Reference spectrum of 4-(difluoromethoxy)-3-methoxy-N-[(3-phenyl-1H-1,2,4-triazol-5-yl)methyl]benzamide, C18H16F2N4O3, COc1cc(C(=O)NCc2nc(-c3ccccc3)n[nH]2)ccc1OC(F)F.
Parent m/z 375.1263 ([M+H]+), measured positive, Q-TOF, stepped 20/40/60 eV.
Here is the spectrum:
> 30 % at m/z 201.0366 [C9H7F2O3+], 151.0395 [C8H7O3+], 375.1266 [C18H17F2N4O3+].
5–30 % at m/z 123.0445 [C7H7O2+], 158.0719.
≤ 5 % at m/z 104.0499 [C7H6N+], 173.0417 [C8H7F2O2+], 95.0294, 357.1162 [C18H15F2N4O2+], 110.0166, 108.0211, 77.0392.
